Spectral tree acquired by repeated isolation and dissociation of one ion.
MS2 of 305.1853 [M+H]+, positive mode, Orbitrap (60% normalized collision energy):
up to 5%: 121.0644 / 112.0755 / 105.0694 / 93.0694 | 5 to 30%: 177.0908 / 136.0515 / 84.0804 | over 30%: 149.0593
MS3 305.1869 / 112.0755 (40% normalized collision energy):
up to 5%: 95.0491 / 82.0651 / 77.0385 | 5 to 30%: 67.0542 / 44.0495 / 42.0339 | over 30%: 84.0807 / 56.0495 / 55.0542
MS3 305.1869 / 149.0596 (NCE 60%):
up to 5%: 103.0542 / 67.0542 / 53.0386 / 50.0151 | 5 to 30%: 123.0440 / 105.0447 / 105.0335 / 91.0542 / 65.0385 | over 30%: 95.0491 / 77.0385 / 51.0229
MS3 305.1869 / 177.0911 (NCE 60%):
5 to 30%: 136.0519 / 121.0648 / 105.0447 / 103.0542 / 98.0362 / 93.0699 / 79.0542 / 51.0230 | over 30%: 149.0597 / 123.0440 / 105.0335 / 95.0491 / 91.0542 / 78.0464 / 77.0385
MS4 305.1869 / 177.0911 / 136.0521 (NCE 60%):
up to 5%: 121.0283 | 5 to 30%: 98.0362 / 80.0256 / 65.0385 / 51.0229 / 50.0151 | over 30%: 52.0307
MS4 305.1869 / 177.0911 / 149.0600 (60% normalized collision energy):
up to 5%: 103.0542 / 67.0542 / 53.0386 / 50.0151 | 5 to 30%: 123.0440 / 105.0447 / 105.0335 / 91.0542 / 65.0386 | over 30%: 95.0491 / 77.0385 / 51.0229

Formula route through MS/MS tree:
C17H25N2O3+, minus C11H15NO2 gives C6H10NO+
C17H25N2O3+, minus C8H16N2O gives C9H9O2+
C17H25N2O3+, minus C6H12N2O gives C11H13O2+, minus C3H5 gives C8H8O2+
C17H25N2O3+, minus C6H12N2O gives C11H13O2+, minus C2H4 gives C9H9O2+
Composition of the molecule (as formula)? C17H24N2O3. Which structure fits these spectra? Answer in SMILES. CCC(NC(=O)C1CCCNC1)c1ccc2c(c1)OCCO2.
